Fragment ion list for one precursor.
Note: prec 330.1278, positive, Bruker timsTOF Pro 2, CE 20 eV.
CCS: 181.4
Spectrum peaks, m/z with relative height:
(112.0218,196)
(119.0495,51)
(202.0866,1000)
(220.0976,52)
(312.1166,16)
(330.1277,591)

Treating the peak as [M+H]+ leaves a neutral of 330.1278 - 1.0073 = 329.1205 Da.
Mass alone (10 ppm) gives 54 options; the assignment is C17H19N3O2S, error +2.2 ppm, RDBE 10.
Explained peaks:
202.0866 C12H12NO2+, loss of C5H8N2S
119.0495 C8H7O+, loss of C9H13N3OS
112.0218 C5H6NS+, loss of C12H14N2O2
Annotation: Cc1csc(CNC(=O)c2cccc(CN3CCCC3=O)c2)n1, C17H19N3O2S
